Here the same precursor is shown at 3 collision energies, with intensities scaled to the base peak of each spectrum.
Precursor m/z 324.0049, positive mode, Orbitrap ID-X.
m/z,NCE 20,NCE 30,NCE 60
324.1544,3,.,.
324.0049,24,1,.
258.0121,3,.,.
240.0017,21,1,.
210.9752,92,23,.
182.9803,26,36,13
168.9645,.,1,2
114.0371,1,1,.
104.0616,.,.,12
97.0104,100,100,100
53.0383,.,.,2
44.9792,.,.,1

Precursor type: [M+H]+
Molecular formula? C14H14BrNOS
Connectivity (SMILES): O=C(CCc1ccccc1Br)NCc1ccsc1
